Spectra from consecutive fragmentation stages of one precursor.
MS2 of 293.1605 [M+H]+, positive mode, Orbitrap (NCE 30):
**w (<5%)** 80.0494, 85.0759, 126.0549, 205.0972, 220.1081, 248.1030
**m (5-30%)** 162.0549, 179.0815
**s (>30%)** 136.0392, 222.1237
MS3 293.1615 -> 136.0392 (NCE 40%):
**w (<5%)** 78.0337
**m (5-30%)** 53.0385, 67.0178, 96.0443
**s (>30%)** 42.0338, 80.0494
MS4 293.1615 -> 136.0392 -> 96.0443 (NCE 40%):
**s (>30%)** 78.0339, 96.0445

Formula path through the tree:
C14H21N4O3+ -(C7H15N3O)-> C7H6NO2+ -(C2O)-> C5H6NO+
What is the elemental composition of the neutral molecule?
C14H20N4O3
Predicted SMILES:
CCNC(=O)N1CCN(C(=O)c2ccn(C)c(=O)c2)CC1
